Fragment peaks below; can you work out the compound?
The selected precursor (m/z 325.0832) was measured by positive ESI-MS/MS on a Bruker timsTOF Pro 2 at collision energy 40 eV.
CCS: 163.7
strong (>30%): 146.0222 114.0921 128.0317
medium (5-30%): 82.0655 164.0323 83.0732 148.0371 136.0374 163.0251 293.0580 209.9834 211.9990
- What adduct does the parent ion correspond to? [M+H]+
- Neutral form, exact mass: 324.0755
- Which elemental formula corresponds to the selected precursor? C12H16F3N2O3S+
- Peak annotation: 146.0222 C6H3F3N+, 114.0921 C6H12NO+, 82.0655 C5H8N+
- Peak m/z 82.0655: C5H8N+
- Going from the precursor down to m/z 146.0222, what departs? C6H13NO3S
- Neutral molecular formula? C12H15F3N2O3S
- RDBE: 5
- List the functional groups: methoxy; sulfonamide; pyridine; pyrrolidine; trifluoromethyl
- Give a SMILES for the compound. COCC1CCCN1S(=O)(=O)c1ccc(C(F)(F)F)nc1
- Molecule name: 5-{[2-(methoxymethyl)pyrrolidin-1-yl]sulfonyl}-2-(trifluoromethyl)pyridine
